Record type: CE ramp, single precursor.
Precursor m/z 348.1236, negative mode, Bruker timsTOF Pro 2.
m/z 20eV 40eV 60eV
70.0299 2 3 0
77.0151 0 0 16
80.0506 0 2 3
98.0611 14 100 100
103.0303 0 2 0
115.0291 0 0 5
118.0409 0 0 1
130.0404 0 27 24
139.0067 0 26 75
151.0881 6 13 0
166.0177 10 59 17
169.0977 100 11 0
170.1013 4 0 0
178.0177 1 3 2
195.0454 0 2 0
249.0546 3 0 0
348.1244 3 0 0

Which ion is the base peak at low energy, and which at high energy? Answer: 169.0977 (C8H13N2O2-) and 98.0611 (C5H8NO-), respectively.
Which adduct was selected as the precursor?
[M-H]-
Elemental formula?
C16H20ClN5O2
Structure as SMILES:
O=C(CCNC(=O)C1CCC1)NCCc1cnc2c(Cl)cnn2c1
